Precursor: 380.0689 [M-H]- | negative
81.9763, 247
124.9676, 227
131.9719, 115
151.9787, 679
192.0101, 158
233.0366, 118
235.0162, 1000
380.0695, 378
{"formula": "C17H14F3N3O2S", "rdbe": "11", "smiles": "CCC(NC(=O)c1cc(-c2ccccc2)no1)c1nc(C(F)(F)F)cs1", "instrument": "Bruker timsTOF Pro 2", "collision_energy": "20/40/60 eV combined", "ccs": "190.8"}
